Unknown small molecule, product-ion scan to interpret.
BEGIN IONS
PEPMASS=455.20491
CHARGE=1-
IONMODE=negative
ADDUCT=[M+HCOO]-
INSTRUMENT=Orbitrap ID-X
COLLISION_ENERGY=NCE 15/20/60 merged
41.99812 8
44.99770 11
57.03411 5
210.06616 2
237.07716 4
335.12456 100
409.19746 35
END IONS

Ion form [M+HCOO]-; neutral M computed as 455.20491 - 44.9982 = 410.2067.
Mass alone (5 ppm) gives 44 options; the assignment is C21H26N6O3, error +0.2 ppm, RDBE 12.
Consistent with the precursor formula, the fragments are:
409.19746 C21H25N6O3-, loss of formic acid from the adduct (CH2O2)
335.12456 C17H15N6O2-, loss of C5H12O3
57.03411 C3H5O-, loss of C19H22N6O4
44.99770 CHO2-, loss of C21H26N6O3
41.99812 CNO-, loss of C21H27N5O4; cyanate
Compound: CN(CCNc1ccc2ncc(-c3ccc(C(N)=O)cc3)n2n1)C(=O)OC(C)(C)C; Formula: C21H26N6O3
